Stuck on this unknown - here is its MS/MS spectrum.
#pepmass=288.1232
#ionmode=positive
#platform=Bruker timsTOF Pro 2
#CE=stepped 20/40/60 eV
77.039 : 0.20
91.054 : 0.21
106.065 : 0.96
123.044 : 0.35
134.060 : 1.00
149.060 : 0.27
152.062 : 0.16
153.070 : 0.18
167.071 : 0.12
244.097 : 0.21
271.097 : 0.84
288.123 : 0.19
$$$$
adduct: [M+H]+
neutral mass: 287.1158
precursor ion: C16H18NO4+
fragments: 271.097 C16H15O4+; 134.060 C8H8NO+; 106.065 C7H8N+
neutral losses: H3N (ammonia) to 271.097
diagnostic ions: 91.054 = benzyl/tropylium, 77.039 = phenyl
formula: C16H17NO4
rdbe: 9
groups: amide; alcohol; benzene ring
smiles: NC(=O)c1ccc(COc2ccccc2OCCO)cc1
